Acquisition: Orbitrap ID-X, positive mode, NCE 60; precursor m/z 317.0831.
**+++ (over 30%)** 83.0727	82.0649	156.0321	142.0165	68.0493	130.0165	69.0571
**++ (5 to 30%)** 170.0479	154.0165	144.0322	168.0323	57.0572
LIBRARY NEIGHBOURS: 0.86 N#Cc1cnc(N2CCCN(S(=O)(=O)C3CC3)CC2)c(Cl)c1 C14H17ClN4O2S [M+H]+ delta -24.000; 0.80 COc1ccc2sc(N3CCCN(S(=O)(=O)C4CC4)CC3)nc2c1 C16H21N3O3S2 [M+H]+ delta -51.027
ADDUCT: [M+H]+
NEUTRAL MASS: 316.0761
CANDIDATE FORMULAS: C12H17ClN4O2S (-0.8 ppm), C8H15F3N6S2 (+2.1 ppm), C11H21ClO6S (+3.4 ppm), C11H6F2N10 (+4.2 ppm), C13H18ClN2O3P (+4.6 ppm); 37 CHNOPSFCl formulas within 5 ppm
FORMULA: C12H17ClN4O2S
FRAGMENTS: 156.0321 C6H7ClN3+, 83.0727 C5H9N+, 82.0649 C5H8N+
SMILES: c1(Cl)cnc(N2CCCN(S(=O)(=O)C3CC3)CC2)nc1
